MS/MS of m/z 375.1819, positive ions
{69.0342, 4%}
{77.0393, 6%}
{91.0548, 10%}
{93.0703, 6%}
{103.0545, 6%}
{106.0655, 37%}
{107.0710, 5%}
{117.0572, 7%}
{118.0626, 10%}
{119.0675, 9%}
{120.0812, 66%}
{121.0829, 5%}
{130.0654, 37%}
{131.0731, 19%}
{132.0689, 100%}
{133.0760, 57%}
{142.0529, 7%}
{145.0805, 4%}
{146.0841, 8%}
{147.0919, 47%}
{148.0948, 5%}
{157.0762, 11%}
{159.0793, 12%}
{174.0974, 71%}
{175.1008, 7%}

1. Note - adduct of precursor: [M+H]+
2. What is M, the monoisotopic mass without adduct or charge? 374.1743
3. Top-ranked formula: C22H22N4O2
4. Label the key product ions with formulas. 133.0760 C8H9N2+; 132.0689 C8H8N2+; 120.0812 C8H10N+
5. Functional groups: amide; lactam; benzene ring; pyrazole
6. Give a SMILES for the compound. Cc1ccccc1-n1nccc1NC(=O)Cc1ccc(N2CCCC2=O)cc1
7. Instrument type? Bruker timsTOF Pro 2
8. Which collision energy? 60 eV
9. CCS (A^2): 185.1
